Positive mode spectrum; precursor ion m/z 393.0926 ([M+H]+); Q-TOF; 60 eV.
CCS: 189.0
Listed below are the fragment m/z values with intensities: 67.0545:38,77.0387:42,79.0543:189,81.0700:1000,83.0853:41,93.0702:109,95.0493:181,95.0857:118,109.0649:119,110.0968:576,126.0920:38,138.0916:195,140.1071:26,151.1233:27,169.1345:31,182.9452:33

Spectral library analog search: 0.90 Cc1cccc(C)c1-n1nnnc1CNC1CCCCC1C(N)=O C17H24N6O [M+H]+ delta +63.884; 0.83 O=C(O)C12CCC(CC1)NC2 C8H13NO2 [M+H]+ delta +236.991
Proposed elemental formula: C17H21BrN4O2
Main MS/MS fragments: 138.0916 C8H12NO+; 110.0968 C7H12N+; 109.0649 C7H9O+; 95.0857 C7H11+; 95.0493 C6H7O+; 93.0702 C7H9+; 81.0700 C6H9+; 79.0543 C6H7+
Class-specific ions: 77.0387 = phenyl
Groups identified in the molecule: amide; secondary amine; benzene ring; aryl bromide
Please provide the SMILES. CNC(=O)C1CCCCC1NCc1nnc(-c2ccccc2Br)o1
